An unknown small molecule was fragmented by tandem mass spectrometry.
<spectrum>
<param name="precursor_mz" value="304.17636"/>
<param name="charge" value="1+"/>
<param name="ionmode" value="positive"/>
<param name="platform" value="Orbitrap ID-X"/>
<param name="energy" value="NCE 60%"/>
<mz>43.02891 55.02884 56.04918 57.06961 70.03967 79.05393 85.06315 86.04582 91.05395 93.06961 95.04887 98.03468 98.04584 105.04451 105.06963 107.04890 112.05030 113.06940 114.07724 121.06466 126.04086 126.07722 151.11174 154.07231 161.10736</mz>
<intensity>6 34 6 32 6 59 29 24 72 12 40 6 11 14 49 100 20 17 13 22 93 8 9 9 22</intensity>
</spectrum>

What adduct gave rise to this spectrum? [M+H]+. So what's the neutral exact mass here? 303.1695. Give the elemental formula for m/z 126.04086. C3H4N5O+. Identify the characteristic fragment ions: 91.05395 = benzyl/tropylium; 57.06961 = butyl cation. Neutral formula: C15H21N5O2. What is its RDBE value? 8. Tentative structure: CCC(C)c1ccc(OCC(=O)Nc2nnn(CC)n2)cc1.
